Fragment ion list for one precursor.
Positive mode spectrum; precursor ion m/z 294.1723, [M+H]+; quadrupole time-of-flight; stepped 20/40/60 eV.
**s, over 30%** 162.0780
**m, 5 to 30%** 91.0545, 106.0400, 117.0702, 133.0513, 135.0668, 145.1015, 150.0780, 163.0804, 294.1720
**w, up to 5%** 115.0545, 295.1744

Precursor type [M+H]+; M(neutral) = 294.1723 - 1.0073 = 293.1650 Da.
Against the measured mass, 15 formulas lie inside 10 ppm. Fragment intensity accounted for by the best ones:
C14H20FN5O -0.6 ppm, 93%
C16H24ClN3 -2.9 ppm, 16%
C17H19N5 +3.3 ppm, 93%
C16H23NO4 +7.9 ppm, 13%
C14H23N5S -8.2 ppm, 93%
Equal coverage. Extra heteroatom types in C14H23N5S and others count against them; C17H19N5 stands (+3.3 ppm, RDBE 11).
Observed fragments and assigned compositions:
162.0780 C7H8N5+, loss of C10H12
150.0780 C6H8N5+, loss of C11H12
145.1015 C11H13+, loss of C6H7N5
135.0668 C6H7N4+, loss of C11H13N
133.0513 C6H5N4+, loss of C11H15N
117.0702 C9H9+, loss of C8H11N5
115.0545 C9H7+, loss of C8H13N5
91.0545 C7H7+, loss of C10H13N5
Putative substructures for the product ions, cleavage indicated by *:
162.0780 *CNc1ncnc2c1ncn2C
150.0780 *Nc1ncnc2c1ncn2C
145.1015 *CCC1(c2ccccc2)CC1
135.0668 *c1ncnc2c1ncn2C
Name: 9-methyl-N-[2-(1-phenylcyclopropyl)ethyl]-9H-purin-6-amine; Formula: C17H19N5; SMILES: Cn1cnc2c(NCCC3(c4ccccc4)CC3)ncnc21
